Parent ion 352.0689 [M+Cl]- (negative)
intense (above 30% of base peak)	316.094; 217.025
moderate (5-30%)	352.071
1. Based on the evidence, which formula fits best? C16H16FN3OS
2. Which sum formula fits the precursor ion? C16H16ClFN3OS-
3. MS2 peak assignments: 316.094 C16H15FN3OS-; 217.025 C11H6FN2S-
4. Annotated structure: CC(C)(C)NC(=O)c1csc2nc(-c3ccc(F)cc3)cn12
5. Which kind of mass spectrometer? Orbitrap ID-X
6. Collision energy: NCE 20
